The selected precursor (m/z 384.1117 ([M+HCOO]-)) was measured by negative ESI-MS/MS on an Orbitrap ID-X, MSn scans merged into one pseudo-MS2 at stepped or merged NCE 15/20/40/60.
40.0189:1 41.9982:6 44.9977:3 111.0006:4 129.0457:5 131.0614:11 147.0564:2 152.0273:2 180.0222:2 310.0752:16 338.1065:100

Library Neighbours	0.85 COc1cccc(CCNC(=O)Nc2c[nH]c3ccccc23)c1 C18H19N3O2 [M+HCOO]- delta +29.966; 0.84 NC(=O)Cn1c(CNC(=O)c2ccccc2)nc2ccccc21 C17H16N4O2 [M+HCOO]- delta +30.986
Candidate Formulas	C19H18ClN3O (-1.0 ppm), C16H21NO5S (-1.6 ppm), C11H21F4NO4S (+2.2 ppm), C15H19FN3O3P (-3.9 ppm); 32 CHNOPSFCl formulas within 5 ppm
Formula	C19H18ClN3O
Fragments	338.1065 C19H17ClN3O-, 310.0752 C17H13ClN3O-, 131.0614 C8H7N2-, 129.0457 C8H5N2-, 111.0006 C6H4Cl-, 41.9982 CNO-
Smiles	O=C(Cc1c[nH]c2ncccc12)NC1(c2ccc(Cl)cc2)CCC1
